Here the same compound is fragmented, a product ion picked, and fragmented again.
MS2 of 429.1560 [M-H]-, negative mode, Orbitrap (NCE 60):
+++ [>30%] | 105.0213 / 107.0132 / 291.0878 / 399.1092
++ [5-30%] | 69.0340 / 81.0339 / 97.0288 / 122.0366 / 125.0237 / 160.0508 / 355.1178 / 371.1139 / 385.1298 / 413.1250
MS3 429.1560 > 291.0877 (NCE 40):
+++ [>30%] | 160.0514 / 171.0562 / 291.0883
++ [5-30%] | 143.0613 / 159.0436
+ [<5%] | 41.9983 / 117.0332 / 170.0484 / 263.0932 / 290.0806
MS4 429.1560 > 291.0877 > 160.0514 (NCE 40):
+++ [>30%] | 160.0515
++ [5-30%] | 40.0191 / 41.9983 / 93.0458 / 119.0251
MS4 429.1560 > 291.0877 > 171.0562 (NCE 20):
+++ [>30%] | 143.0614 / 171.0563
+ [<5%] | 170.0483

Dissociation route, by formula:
C24H21N4O4- -(C8H10O2)-> C16H11N4O2- -(C8H5NO)-> C8H6N3O-
Formula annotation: C24H22N4O4. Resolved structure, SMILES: COc1ccc(C(=O)Nc2ccc(-n3c(C)nc4ncccc4c3=O)cc2C)cc1OC.
